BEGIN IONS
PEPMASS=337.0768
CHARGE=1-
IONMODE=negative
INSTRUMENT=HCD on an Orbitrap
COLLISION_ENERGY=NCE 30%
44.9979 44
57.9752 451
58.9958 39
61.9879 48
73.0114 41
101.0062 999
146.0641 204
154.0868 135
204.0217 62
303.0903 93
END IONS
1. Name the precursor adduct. [M-H]-
2. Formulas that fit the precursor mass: C9H15F5N4O2S (+1.4 ppm), C22H11FN2O (-4.3 ppm), C16H19ClN2O2S (-4.4 ppm), C10H17F3O9 (+4.8 ppm); 49 CHNOPSFCl formulas within 5 ppm
3. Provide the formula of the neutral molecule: C16H19ClN2O2S
4. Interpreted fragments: 146.0641 C6H12NOS-; 73.0114 C3H5S-; 57.9752 CNS-
5. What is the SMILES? CC(C)(C)NC(=O)CSCc1cc(-c2ccc(Cl)cc2)no1
